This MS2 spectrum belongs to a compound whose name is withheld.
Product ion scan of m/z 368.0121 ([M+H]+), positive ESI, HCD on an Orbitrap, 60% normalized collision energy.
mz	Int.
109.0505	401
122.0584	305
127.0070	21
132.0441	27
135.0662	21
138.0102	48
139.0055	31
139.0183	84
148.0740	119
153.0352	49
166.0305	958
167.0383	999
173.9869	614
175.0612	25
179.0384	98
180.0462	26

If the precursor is [M+H]+, then M = 368.0121 - 1.0073 = 367.0048 Da.
Mass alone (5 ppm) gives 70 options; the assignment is C14H11Cl2N5OS, error -3.6 ppm, RDBE 11.
Identify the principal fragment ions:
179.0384 C7H7N4S+, loss of C7H5Cl2NO
173.9869 C7H6Cl2N+, loss of C7H6N4OS
167.0383 C6H7N4S+, loss of C8H5Cl2NO
166.0305 C6H6N4S+, loss of C8H6Cl2NO
138.0102 C7H5ClN+, loss of C7H7ClN4OS
Fragment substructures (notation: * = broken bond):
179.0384 *CSc1cc(C)nc2nncn12
167.0383 *Sc1cc(C)nc2nncn12
166.0305 *Sc1cc(C)nc2nncn12
Answer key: N-(2,6-dichlorophenyl)-2-[(7-methyl[1,2,4]triazolo[4,3-a]pyrimidin-5-yl)sulfanyl]acetamide (C14H11Cl2N5OS); SMILES Cc1cc(SCC(=O)Nc2c(Cl)cccc2Cl)n2cnnc2n1
